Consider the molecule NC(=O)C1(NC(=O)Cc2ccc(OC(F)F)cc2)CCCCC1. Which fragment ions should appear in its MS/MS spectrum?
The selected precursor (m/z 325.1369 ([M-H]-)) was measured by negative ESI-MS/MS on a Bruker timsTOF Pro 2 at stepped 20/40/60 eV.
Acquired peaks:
106.043: 6 = C7H6O- | 115.019: 2 = C8H3O- | 132.022: 5 = C8H4O2- | 141.104: 62 = C7H13N2O- | 157.047: 58 = C8H7F2O- | 167.082: 100 = C8H11N2O2- | 183.027: 32 = C9H5F2O2- | 325.137: 61 = C16H19F2N2O3-
